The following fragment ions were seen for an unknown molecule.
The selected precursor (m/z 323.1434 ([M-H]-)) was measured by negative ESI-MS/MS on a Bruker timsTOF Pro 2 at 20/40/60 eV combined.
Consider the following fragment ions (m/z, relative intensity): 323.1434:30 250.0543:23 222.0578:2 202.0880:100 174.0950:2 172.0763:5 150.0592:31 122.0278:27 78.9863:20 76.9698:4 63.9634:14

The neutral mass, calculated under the [M-H]- assumption, is 323.1434 + 1.0073 = 324.1507 Da.
How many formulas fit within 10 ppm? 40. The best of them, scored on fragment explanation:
C16H24N2O3S -0.3 ppm, 93%
C10H25N6O2PS +2.9 ppm, 84%
C13H25FN2O4S -3.8 ppm, 81%
C9H21FN8O2S +4.5 ppm, 84%
Taking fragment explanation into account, C16H24N2O3S ranks highest (-0.3 ppm; RDBE 6).
Product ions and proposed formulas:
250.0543 C12H12NO3S-, loss of diethylamine (C4H11N)
172.0763 C11H10NO-, loss of C5H13NO2S
150.0592 C5H12NO2S-, loss of C11H11NO
122.0278 C3H8NO2S-, loss of C13H15NO
78.9863 CH3O2S-, loss of C15H20N2O
76.9698 CHO2S-, loss of C15H22N2O
63.9634 O2S-, loss of C16H23N2O
All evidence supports C16H24N2O3S with the connectivity CCN(CC)S(=O)(=O)CC(=O)NC1CCc2ccccc2C1.
Can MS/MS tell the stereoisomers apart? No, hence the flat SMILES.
